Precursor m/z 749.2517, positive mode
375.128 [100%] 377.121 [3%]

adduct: [2M+H]+
formula: C18H19FN4O2S
instrument: Bruker timsTOF Pro 2
collision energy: 20 eV
ccs: 276.8
